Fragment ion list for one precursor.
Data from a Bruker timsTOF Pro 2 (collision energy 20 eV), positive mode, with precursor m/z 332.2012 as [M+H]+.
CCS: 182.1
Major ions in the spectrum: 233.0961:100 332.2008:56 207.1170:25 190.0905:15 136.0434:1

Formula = C15H29N3O3S
Smiles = CS(=O)(=O)CCN1CCC(NC(=O)NC2CCCCC2)CC1
